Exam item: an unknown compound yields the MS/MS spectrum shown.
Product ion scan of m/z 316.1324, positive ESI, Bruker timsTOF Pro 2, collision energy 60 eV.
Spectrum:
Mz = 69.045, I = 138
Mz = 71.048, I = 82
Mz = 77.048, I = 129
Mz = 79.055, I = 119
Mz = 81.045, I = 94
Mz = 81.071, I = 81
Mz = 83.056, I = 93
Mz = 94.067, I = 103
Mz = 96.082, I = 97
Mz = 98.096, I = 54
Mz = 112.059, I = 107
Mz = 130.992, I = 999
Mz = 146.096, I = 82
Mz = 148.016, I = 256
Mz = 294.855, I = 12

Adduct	[M+H]+
Precursor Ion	C13H22N3O4S+
Formula	C13H21N3O4S
Rdbe	5
Smiles	O=S(=O)(NC1CCC(O)CC1)c1cnn(C2CCOC2)c1
Name	1-(oxolan-3-yl)-N-[(1r,4r)-4-hydroxycyclohexyl]-1H-pyrazole-4-sulfonamide
